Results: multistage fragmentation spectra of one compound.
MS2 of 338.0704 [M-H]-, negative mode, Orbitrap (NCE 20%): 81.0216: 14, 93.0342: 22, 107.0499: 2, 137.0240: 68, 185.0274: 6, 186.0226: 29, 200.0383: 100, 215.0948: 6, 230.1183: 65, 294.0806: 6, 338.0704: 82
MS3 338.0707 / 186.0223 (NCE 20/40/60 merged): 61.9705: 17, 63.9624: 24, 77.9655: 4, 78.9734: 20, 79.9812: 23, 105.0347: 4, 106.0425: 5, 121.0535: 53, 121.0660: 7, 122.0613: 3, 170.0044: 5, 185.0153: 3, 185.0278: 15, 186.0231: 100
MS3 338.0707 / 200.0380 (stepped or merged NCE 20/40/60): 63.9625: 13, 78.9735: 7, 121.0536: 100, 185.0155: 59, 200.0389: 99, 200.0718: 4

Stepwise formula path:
C15H16NO6S-, minus C8H8O3 gives C7H8NO3S-
C15H16NO6S-, minus C7H6O3 gives C8H10NO3S-
1. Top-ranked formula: C15H17NO6S
2. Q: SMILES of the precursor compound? COc1ccc(S(=O)(=O)NCc2cc(C(=O)O)c(C)o2)cc1C
